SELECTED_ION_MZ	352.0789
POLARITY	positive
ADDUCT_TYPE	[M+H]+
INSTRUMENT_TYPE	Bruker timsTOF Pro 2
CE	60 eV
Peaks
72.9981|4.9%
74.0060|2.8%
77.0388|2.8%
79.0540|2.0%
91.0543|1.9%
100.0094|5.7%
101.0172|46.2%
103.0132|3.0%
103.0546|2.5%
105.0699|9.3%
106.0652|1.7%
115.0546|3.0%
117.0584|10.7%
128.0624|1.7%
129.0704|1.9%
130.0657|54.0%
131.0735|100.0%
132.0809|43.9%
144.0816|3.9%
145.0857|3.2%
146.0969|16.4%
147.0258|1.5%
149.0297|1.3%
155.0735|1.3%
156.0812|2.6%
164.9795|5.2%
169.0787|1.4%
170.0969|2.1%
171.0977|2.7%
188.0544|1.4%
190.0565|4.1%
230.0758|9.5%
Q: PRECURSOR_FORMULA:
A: C15H18N3O3S2+
Q: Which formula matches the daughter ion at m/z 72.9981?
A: C2H3NS+
Q: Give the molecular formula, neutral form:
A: C15H17N3O3S2
Q: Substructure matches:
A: amide, aniline nitrogen, sulfonamide, benzene ring, thiazole
Q: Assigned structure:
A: CC(=O)Nc1ncc(S(=O)(=O)N2c3ccccc3CC2(C)C)s1
Q: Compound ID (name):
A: N-{5-[(2,2-dimethyl-2,3-dihydro-1H-indol-1-yl)sulfonyl]-1,3-thiazol-2-yl}acetamide
